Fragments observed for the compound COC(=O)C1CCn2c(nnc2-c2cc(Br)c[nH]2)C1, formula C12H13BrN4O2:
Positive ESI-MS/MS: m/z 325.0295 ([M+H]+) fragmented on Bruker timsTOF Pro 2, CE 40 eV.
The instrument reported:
95.0610 [30]  155.0823 [26]  185.0823 [113](C10H9N4+)  186.0895 [123]  187.0982 [1000](C10H11N4+)  214.0850 [34](C11H10N4O+)  245.1035 [38](C12H13N4O2+)  246.1123 [111](C12H14N4O2+)  265.0081 [29](C10H10BrN4+)  325.0307 [82](C12H14BrN4O2+)
Collision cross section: 166.4
